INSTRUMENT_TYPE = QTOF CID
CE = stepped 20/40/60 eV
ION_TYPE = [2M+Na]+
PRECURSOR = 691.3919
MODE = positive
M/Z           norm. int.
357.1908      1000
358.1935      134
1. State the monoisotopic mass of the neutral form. 334.2005
2. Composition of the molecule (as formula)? C17H26N4O3
